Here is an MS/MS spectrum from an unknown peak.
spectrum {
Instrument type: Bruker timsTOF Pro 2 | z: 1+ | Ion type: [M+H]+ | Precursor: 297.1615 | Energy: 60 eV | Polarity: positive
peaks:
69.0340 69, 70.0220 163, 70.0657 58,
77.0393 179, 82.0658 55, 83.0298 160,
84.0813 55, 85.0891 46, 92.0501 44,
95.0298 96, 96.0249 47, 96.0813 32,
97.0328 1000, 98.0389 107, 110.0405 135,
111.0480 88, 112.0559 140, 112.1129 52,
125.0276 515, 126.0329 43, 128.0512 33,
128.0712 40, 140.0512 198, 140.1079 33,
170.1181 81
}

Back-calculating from [M+H]+, 297.1615 - 1.0073 yields a neutral mass of 296.1542 Da.
Mass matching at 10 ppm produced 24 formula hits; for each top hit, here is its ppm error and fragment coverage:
C15H21FN2O3 +2.0 ppm, 96%
C9H22FN6O2P +5.5 ppm, 76%
C13H18F2N6 -6.3 ppm, 69%
C8H18F2N8O2 +7.2 ppm, 76%
C10H24N4O4S +8.1 ppm, 71%
Fragment-based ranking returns C15H21FN2O3; error = +2.0 ppm, RDBE = 6.
Key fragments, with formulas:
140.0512 C7H7FNO+, loss of C8H15NO2
125.0276 C6H4FNO+, loss of C9H18NO2
112.0559 C6H7FN+, loss of C9H15NO3
110.0405 C6H5FN+, loss of C9H17NO3
97.0328 C5H4FN+, loss of C10H18NO3
What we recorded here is rac-2-{[(4aR,7aS)-2,2-dimethyl-hexahydro-2H-furo[3,4-b][1,4]oxazin-4-yl]methyl}-3-fluoro-6-methoxypyridine, with formula C15H21FN2O3 and SMILES COc1ccc(F)c(CN2CC(C)(C)OC3COCC32)n1.
Stereochemistry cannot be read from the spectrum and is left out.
